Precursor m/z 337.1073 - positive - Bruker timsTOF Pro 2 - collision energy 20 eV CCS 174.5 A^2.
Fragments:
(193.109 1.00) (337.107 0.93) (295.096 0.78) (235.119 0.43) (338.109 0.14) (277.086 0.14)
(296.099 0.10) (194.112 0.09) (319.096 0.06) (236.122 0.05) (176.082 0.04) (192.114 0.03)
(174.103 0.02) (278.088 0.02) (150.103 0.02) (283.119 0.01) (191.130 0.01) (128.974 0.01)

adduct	[M+H]+
formula	C15H17ClN4O3
smiles	CC(=O)Nc1c[nH]nc1C1CCCN(C(=O)c2ccc(Cl)o2)C1
